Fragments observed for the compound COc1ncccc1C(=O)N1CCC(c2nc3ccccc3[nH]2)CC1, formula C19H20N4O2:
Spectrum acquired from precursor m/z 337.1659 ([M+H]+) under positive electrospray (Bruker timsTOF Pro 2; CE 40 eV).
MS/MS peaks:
{"ions": [[136.0400, 100], [78.0341, 9], [216.1505, 6], [80.0497, 5], [106.0291, 3], [108.0445, 2], [122.0245, 2]]}
